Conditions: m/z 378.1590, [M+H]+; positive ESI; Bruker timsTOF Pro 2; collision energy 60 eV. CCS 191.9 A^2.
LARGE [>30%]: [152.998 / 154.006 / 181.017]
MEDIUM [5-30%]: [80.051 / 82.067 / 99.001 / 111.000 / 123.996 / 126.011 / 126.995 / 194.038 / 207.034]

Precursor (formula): C19H25ClN3O3+. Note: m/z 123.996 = C6H3ClN+. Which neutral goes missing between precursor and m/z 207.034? C9H17NO2. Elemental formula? C19H24ClN3O3. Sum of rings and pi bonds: 9. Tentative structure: c12cc(Cl)ccc1onc2N1CCC(C(=O)N(C)CC(O)C2CC2)CC1.
